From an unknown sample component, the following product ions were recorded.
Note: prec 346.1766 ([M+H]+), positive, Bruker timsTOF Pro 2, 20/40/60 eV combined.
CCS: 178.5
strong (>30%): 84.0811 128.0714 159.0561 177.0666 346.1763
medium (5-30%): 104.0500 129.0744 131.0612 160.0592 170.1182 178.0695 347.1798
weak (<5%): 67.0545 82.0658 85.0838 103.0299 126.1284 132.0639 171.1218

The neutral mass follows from [M+H]+ as 346.1766 - 1.0073 = 345.1693 Da.
A 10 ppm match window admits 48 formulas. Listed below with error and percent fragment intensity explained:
C11H23N9O2S -0.6 ppm, 72%
C18H23N3O4 +1.4 ppm, 88%
C14H27F3NO3P +3.6 ppm, 83%
C12H24N7O3P +4.3 ppm, 69%
The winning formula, C18H23N3O4, shows a +1.4 ppm deviation and RDBE 9.
Which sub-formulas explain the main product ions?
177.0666 C9H9N2O2+, loss of C9H15NO2
170.1182 C9H16NO2+, loss of C9H8N2O2
159.0561 C9H7N2O+, loss of C9H17NO3
131.0612 C8H7N2+, loss of C10H17NO4
128.0714 C6H10NO2+, loss of C12H14N2O2
126.1284 C8H16N+, loss of C10H8N2O4
84.0811 C5H10N+, loss of C13H14N2O4; tetrahydropyridinium (piperidine type)
Assign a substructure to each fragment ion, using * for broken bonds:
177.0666 *OC(=O)c1cn2c(C)cccc2n1
170.1182 *C1CCN(C(=O)OC(C)C)CC1
159.0561 *C(=O)c1cn2c(C)cccc2n1
131.0612 *c1cn2c(C)cccc2n1
We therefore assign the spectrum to Cc1cccc2nc(C(=O)OC3CCN(C(=O)OC(C)C)CC3)cn12, a compound of formula C18H23N3O4.
